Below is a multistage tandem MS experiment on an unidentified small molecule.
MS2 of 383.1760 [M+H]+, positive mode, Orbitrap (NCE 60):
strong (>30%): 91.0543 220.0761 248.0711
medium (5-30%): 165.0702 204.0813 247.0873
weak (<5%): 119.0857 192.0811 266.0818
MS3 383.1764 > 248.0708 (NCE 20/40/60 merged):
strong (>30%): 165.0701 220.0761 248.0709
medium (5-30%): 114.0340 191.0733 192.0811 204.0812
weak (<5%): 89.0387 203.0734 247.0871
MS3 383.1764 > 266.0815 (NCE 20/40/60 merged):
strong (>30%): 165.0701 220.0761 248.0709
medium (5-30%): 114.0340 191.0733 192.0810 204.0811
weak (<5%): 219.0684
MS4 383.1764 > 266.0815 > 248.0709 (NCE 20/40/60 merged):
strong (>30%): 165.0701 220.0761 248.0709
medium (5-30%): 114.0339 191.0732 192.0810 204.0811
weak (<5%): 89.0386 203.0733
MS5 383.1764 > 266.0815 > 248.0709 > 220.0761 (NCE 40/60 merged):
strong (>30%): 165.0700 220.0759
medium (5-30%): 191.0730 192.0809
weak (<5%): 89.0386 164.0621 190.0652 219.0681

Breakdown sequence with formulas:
C25H23N2O2+ -(C9H13N)-> C16H10NO2+
{"formula": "C25H22N2O2", "smiles": "C(=O)(NC(CC)c1ccccc1)c1c(O)c(-c2ccccc2)nc2ccccc12", "name": "3-hydroxy-2-phenyl-N-(1-phenylpropyl)quinoline-4-carboxamide"}
